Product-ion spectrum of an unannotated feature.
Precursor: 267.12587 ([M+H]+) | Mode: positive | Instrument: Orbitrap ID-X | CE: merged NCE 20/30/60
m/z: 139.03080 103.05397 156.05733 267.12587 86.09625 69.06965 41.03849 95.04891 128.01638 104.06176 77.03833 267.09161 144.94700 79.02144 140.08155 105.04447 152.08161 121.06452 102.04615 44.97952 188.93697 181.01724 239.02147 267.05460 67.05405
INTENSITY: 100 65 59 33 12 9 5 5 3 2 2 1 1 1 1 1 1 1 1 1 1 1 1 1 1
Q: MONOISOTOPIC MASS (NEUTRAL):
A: 266.1186
Q: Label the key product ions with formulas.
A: 156.05733 C8H11ClN+; 139.03080 C8H8Cl+; 103.05397 C8H7+
Q: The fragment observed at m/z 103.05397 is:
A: C8H7+
Q: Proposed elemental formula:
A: C14H19ClN2O
Q: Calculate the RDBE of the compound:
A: 6
Q: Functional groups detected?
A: urea; benzene ring; aryl chloride
Q: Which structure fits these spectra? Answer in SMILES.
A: C1(CNC(=O)NCCc2cccc(Cl)c2)CCC1
